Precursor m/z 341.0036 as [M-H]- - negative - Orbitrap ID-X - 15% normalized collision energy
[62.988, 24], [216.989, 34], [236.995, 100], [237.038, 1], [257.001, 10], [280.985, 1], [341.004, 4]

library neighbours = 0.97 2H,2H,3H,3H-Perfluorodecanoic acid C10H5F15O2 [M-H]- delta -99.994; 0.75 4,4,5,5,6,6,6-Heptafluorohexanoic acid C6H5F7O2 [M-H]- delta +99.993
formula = C8H5F11O2
rdbe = 1
groups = carboxylic acid, trifluoromethyl
name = 2H,2H,3H,3H-Perfluorooctanoic acid
smiles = O=C(O)CCC(F)(F)C(F)(F)C(F)(F)C(F)(F)C(F)(F)F
